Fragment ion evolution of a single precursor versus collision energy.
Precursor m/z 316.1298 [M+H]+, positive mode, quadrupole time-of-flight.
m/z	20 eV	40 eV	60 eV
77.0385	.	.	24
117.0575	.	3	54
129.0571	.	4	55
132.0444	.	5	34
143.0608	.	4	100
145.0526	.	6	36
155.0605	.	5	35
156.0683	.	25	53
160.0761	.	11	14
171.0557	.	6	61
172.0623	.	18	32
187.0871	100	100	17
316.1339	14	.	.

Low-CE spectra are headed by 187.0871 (C11H11N2O+); high-CE spectra are headed by 143.0608 (C9H7N2+).
MolecularFormula:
C16H17N3O4
Putative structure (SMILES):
COc1ccc(-n2ccc(CNC(=O)C3CC3C(=O)O)n2)cc1
